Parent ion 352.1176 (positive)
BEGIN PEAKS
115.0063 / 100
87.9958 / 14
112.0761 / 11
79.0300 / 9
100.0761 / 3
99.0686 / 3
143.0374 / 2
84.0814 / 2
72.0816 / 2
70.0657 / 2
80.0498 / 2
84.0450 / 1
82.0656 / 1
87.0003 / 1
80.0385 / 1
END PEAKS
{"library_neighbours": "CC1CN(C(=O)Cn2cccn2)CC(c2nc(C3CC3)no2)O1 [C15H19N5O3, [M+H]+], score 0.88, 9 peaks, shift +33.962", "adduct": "[M+H]+", "candidate_formulas": "C10H21ClF3N5OS (-1.2 ppm), C15H18ClN5O3 (+1.4 ppm), C14H26NO3PS2 (+3.3 ppm), C9H19F2N3O9 (+4.0 ppm); 88 CHNOPSFCl formulas within 10 ppm", "formula": "C15H18ClN5O3", "fragments": "115.0063 C4H4ClN2+; 112.0761 C6H10NO+; 79.0300 C4H3N2+", "groups": "amide, morpholine, pyrazole, aryl chloride", "smiles": "CC1CN(C(=O)Cn2cc(Cl)cn2)CC(c2nc(C3CC3)no2)O1", "instrument": "Bruker timsTOF Pro 2", "collision_energy": "60 eV", "ccs": "174.0"}
